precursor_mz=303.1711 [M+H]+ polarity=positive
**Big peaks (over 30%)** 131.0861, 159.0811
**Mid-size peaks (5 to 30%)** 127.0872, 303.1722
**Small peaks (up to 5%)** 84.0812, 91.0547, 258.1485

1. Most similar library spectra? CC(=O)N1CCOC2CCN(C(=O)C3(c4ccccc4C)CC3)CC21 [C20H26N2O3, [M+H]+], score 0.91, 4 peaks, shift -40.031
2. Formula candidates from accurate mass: C12H25F3N2OS (-0.5 ppm), C14H23FN2O4 (-1.2 ppm), C17H22N2O3 (+2.6 ppm), C15H27O4P (-2.9 ppm), C15H19FN6 (-5.6 ppm); 21 CHNOPSFCl formulas within 10 ppm
3. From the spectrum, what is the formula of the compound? C17H22N2O3
4. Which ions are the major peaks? 258.1485 C16H20NO2+, 159.0811 C11H11O+, 131.0861 C10H11+, 127.0872 C6H11N2O+
5. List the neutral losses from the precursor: CH3NO (formamide (or NH3 + CO)) to 258.1485
6. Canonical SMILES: Cc1ccccc1C1(C(=O)N2CCCC(O)(C(N)=O)C2)CC1
7. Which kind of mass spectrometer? Bruker timsTOF Pro 2
8. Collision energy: 20 eV
9. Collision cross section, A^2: 167.9
